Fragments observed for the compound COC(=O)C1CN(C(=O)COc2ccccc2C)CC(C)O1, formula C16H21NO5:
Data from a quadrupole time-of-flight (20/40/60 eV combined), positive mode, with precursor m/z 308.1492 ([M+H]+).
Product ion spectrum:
dominant, >30% at m/z 308.150 [C16H22NO5+]	172.098 [C8H14NO3+]	91.055 [C7H7+]	121.066 [C8H9O+]	248.129 [C14H18NO3+].
intermediate, 5-30% at m/z 100.076 [C5H10NO+]	160.098 [C7H14NO3+]	142.087 [C7H12NO2+]	112.076 [C6H10NO+]	141.079 [C7H11NO2+]	250.108 [C13H16NO4+]	113.084 [C6H11NO+]	93.071 [C7H9+]	201.100 [C9H15NO4+]	200.093 [C9H14NO4+].
minor, <5% at m/z 98.061 [C5H8NO+].
